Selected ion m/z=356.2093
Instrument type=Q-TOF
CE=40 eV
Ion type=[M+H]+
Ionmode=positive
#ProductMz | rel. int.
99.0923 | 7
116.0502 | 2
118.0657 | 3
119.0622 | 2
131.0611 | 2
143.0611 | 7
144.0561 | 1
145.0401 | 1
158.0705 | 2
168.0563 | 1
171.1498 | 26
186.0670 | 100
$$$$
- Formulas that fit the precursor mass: C17H30N3O3P (-1.3 ppm), C19H25N5O2 (+3.4 ppm), C14H26ClN9 (+5.8 ppm); 31 CHNOPSFCl formulas within 10 ppm
- Which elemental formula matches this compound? C19H25N5O2
- Functional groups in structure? tertiary amine, urea, benzene ring, piperazine, pyrazole
- Can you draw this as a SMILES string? C1OCCC1CN1CCN(C(=O)Nc2ccn(-c3ccccc3)n2)CC1
- State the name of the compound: 4-[(oxolan-3-yl)methyl]-N-(1-phenyl-1H-pyrazol-3-yl)piperazine-1-carboxamide
